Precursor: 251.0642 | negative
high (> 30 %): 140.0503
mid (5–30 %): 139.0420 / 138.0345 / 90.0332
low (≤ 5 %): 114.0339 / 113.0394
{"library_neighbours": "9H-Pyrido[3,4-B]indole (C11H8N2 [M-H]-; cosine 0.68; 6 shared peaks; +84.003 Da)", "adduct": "[M-H]-", "formula": "C12H10F2N2O2", "fragments": "140.0503 C10H6N-; 139.0420 C10H5N-; 138.0345 C10H4N-", "groups": "carboxylic acid, benzene ring, pyrazole", "smiles": "Cc1ccccc1-n1ncc(C(=O)O)c1C(F)F", "instrument": "Bruker timsTOF Pro 2", "collision_energy": "60 eV", "ccs": "154.6"}
